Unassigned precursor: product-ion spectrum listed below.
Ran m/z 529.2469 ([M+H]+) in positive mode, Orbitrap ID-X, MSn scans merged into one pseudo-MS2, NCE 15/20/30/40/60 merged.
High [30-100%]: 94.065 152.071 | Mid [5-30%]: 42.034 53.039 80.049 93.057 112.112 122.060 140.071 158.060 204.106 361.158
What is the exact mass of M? 528.2406. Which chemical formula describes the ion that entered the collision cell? C27H37N4O5S+. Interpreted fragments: 204.106 C9H18NO2S+, 158.060 C10H8NO+, 152.071 C8H10NO2+, 122.060 C7H8NO+, 112.112 C7H14N+, 94.065 C6H8N+, 80.049 C5H6N+, 53.039 C4H5+. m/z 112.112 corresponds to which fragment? C7H14N+. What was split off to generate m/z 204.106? C18H19N3O3. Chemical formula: C27H36N4O5S. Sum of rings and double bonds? 12. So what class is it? Indolecarboxylic acids and derivatives. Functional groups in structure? amide; methoxy; sulfonamide; benzene ring; pyridine; indole; piperidine. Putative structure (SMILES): CCS(=O)(=O)N1CCC(C(C)n2c(C)c(C(=O)NCc3c(OC)cc(C)[nH]c3=O)c3ccccc32)CC1.
